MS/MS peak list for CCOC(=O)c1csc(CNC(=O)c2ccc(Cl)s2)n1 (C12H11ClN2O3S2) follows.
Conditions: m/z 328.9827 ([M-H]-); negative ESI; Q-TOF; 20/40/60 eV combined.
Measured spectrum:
```
156.0124,100 C6H6NO2S-
211.0183,63 C8H7N2O3S-
116.9572,50 C4H2ClS-
80.9805,26 C4HS-
328.9828,16 C12H10ClN2O3S2-
127.9813,13 C4H2NO2S-
81.9759,12 C3NS-
129.0007,8
83.9918,7 C3H2NS-
82.9837,4 C3HNS-
```
CCS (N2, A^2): 177.9
